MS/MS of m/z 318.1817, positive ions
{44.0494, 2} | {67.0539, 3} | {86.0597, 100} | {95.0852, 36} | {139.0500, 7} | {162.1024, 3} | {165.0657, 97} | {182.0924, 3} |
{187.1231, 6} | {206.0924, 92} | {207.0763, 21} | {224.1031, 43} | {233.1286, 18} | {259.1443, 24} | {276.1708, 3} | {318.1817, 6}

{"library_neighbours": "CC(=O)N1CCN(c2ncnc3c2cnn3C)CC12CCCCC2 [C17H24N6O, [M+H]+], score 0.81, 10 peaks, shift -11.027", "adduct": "[M+H]+", "neutral_mass": "317.1739", "candidate_formulas": "C10H23N9OS (-0.6 ppm), C8H25FN7O3P (+1.2 ppm), C17H23N3O3 (+1.5 ppm), C14H24FN3O4 (-2.1 ppm), C15H25F2N3S (+2.2 ppm); 13 CHNOPSFCl formulas within 5 ppm", "formula": "C17H23N3O3", "smiles": "n1c(C(=O)O)cccc1N1CCN(C(C)=O)C2(CCCCC2)C1", "instrument": "Orbitrap ID-X", "collision_energy": "NCE 30%"}
